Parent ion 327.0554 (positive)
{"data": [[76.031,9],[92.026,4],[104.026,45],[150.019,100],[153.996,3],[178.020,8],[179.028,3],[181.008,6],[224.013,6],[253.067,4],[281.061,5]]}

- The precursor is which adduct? [M+H]+
- Best-fit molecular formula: C15H10N4O3S
- Major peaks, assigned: 281.061 C15H11N3OS+; 253.067 C14H11N3S+; 150.019 C7H4NO3+; 76.031 C6H4+
- What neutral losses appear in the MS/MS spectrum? NO2 (a nitro radical) to 281.061
- Elucidated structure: O=C(Nc1nc(-c2ccccc2)ns1)c1cccc([N+](=O)[O-])c1
- Which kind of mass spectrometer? Bruker timsTOF Pro 2
- Energy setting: 40 eV
- Collision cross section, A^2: 177.1
